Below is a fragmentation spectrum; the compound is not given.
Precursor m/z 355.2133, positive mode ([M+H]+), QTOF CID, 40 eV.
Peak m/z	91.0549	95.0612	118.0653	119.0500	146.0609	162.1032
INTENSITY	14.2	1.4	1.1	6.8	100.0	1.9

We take [M+H]+, so the intact neutral weighs 355.2133 - 1.0073 = 354.2060 Da.
Taking C20H26N4O2 from the 39 candidates at 10 ppm (+1.3 ppm error, RDBE 10).
Identify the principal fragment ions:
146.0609 C9H8NO+, loss of C11H19N3O
119.0500 C8H7O+, loss of C12H20N4O
91.0549 C7H7+, loss of C13H20N4O2; benzyl/tropylium
Structural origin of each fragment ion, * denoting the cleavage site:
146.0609 *Cc1ccc(OC)c(C#N)c1
119.0500 *Cc1ccc(OC)c(*)c1
This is 5-{[(3S,4R)-3-(ethoxymethyl)-4-(1-methyl-1H-pyrazol-4-yl)pyrrolidin-1-yl]methyl}-2-methoxybenzonitrile (C20H26N4O2): CCOCC1CN(Cc2ccc(OC)c(C#N)c2)CC1c1cnn(C)c1
